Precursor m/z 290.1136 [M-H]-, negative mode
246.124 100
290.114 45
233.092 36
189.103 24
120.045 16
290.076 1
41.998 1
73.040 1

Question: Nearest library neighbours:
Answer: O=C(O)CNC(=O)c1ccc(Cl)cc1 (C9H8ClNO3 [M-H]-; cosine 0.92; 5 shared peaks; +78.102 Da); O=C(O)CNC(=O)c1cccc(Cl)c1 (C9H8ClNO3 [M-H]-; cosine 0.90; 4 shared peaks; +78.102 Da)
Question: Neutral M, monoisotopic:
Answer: 291.1219
Question: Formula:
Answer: C14H17N3O4
Question: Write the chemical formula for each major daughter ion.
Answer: 246.124 C13H16N3O2-; 233.092 C12H13N2O3-; 189.103 C11H13N2O-; 120.045 C7H6NO-
Question: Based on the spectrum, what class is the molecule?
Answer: Organic acids and derivatives / Carboxylic acids and derivatives
Question: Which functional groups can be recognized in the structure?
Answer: carboxylic acid; amide; primary amine; benzene ring; pyrrolidine
Question: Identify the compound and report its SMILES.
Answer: NCC(=O)N1CC(NC(=O)c2ccccc2)CC1C(=O)O
Question: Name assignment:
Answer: Danegaptide
Question: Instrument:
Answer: Orbitrap ID-X
Question: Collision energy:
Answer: 20% (normalized)
